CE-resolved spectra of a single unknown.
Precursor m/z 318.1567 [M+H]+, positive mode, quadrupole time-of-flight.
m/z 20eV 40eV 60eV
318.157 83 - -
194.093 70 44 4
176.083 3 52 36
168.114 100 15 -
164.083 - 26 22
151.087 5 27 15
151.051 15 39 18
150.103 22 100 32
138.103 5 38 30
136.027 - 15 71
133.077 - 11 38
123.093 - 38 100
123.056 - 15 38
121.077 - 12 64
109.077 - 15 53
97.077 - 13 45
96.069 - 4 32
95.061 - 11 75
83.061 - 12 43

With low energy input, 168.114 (C8H14N3O+) is the prominent product ion; with high energy input, 123.093 (C7H11N2+) is.
Fragments	194.093 C9H12N3O2+; 176.083 C9H10N3O+; 168.114 C8H14N3O+; 164.083 C8H10N3O+; 151.087 C8H11N2O+; 151.051 C7H7N2O2+; 150.103 C8H12N3+; 138.103 C7H12N3+
Formula	C15H19N5O3
Smiles	COc1ncccc1NC(=O)NC1CCOC1c1nccn1C
